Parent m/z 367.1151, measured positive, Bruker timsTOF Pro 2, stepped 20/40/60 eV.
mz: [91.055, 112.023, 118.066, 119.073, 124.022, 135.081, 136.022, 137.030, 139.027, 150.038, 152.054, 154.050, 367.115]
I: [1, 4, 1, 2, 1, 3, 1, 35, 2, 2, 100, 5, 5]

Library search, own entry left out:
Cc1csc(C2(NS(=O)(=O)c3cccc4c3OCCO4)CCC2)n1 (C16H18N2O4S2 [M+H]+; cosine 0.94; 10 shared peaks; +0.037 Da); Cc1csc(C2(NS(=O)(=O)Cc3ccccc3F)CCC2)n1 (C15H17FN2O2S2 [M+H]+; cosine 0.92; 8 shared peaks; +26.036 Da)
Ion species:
[M+H]+
Give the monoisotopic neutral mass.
366.1072
Formula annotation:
C17H22N2O3S2
Label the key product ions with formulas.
152.054 C8H10NS+; 137.030 C7H7NS+; 135.081 C9H11O+; 112.023 C5H6NS+
Report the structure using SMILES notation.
COc1cc(C)c(S(=O)(=O)NC2(c3nc(C)cs3)CCC2)cc1C
